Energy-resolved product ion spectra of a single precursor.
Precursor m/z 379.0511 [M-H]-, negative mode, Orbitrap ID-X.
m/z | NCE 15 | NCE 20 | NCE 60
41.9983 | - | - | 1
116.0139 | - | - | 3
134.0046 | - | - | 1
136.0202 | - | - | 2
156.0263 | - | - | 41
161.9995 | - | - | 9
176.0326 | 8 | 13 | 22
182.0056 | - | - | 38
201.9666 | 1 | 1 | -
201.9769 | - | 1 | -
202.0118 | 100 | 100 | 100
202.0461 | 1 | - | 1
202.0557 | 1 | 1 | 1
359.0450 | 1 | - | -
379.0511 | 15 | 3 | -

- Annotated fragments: 202.0118 C8H3F3NO2-; 182.0056 C8H2F2NO2-; 176.0326 C7H5F3NO-; 156.0263 C7H4F2NO-
- State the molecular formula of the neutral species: C15H10F6N2O3
- Assigned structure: C(=O)(Nc1cc(C(F)(F)F)ccc1O)Nc1cc(C(F)(F)F)ccc1O
